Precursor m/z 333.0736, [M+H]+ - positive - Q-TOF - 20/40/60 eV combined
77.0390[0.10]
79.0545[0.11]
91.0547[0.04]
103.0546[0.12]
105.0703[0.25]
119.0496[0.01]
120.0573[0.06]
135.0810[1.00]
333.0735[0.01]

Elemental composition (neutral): C16H16N2O2S2. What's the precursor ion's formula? C16H17N2O2S2+. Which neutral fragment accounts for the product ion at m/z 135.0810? C7H6N2OS2. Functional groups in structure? methoxy, thioether, benzene ring, thiophene, pyrimidine. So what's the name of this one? 2-{[2-(4-methoxyphenyl)ethyl]sulfanyl}-3-methyl-3H,4H-thieno[3,2-d]pyrimidin-4-one. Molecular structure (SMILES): COc1ccc(CCSc2nc3ccsc3c(=O)n2C)cc1.
